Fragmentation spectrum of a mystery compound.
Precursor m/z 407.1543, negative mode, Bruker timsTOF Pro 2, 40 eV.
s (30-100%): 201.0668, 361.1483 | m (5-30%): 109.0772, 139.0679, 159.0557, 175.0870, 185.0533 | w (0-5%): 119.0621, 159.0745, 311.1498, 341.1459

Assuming [M+HCOO]-, subtracting the adduct gives 407.1543 - 44.9982 = 362.1561 Da for the neutral.
Elemental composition C18H20F2N4O2 (+1.8 ppm, RDBE 10), picked from 80 formulas within 10 ppm.
Subformula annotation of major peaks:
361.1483 C18H19F2N4O2-, loss of formic acid from the adduct (CH2O2)
201.0668 C11H9N2O2-, loss of C8H12F2N2O2
185.0533 C8H7F2N2O-, loss of C11H14N2O3
175.0870 C10H11N2O-, loss of C9H10F2N2O3
159.0557 C9H7N2O-, loss of C10H14F2N2O3
139.0679 C7H8FN2-, loss of C12H13FN2O4
109.0772 C6H9N2-, loss of C13H12F2N2O4
Structural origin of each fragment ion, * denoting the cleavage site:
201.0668 *C(=O)Nc1ccc2c(c1)CCCC(=O)N2
185.0533 *C(=O)Cc1c(C)nn(C(F)F)c1C
175.0870 *Nc1ccc2c(c1)CCCC(=O)N2
109.0772 *Cc1c(C)nn(*)c1C
Confirmed: Cc1nn(C(F)F)c(C)c1CC(=O)Nc1ccc2c(c1)CCCC(=O)N2 (C18H20F2N4O2).
